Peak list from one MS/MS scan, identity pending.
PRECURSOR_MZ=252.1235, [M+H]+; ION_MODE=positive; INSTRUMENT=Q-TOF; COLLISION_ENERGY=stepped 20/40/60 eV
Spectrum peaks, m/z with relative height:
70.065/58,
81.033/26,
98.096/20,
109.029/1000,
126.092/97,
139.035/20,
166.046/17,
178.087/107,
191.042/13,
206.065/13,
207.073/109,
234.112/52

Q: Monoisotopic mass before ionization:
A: 251.1158
Q: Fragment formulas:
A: 234.112 C13H16NO3+, 178.087 C10H12NO2+, 126.092 C7H12NO+, 109.029 C6H5O2+, 70.065 C4H8N+
Q: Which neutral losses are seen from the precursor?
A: H2O (water) to 234.112, C3H6O2 (C3H6O2 (methyl acetate or propionic acid)) to 178.087
Q: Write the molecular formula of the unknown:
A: C13H17NO4
Q: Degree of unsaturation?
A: 6
Q: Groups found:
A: carboxylic acid; amide; furan
Q: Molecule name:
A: 3-[N-cyclopropyl-1-(3-methylfuran-2-yl)formamido]-2-methylpropanoic acid
Q: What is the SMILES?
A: Cc1ccoc1C(=O)N(CC(C)C(=O)O)C1CC1
